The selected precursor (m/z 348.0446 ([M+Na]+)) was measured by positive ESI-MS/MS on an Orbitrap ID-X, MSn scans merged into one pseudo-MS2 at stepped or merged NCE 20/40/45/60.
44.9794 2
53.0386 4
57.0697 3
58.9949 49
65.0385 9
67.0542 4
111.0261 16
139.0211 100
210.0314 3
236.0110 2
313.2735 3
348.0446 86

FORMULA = C13H15N3O3S2
FRAGMENTS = 139.0211 C7H7OS+, 111.0261 C6H7S+
GROUPS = amide, sulfonamide, thiophene, imidazole
SMILES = Cc1scc(C(=O)NS(=O)(=O)c2cnc3n2CCC3)c1C
